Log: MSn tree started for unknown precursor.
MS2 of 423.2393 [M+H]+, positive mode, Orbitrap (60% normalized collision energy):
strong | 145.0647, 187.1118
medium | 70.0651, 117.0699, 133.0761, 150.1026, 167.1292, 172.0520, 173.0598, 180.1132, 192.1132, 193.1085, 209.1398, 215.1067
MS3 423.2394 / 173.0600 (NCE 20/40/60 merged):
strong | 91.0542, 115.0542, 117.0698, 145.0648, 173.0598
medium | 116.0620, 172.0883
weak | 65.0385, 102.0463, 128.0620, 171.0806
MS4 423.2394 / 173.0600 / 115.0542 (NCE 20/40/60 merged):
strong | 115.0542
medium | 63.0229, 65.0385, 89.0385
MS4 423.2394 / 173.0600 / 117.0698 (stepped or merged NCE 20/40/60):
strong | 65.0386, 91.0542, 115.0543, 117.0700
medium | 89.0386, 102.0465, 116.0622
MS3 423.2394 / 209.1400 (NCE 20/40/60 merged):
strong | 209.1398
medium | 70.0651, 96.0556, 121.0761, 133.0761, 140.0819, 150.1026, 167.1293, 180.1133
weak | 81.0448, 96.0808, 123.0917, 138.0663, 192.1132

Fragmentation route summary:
C24H31N4O3+, minus C13H22N4O gives C11H9O2+, minus C2H2O2 gives C9H7+
C24H31N4O3+, minus C13H22N4O gives C11H9O2+, minus C2O2 gives C9H9+
C24H31N4O3+, minus C14H14O2 gives C10H17N4O+
1. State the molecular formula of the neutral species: C24H30N4O3
2. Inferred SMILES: CC(=O)Nc1cn[nH]c1C1CCCN(C(=O)Cc2coc3cc(C)c(C(C)C)cc23)C1
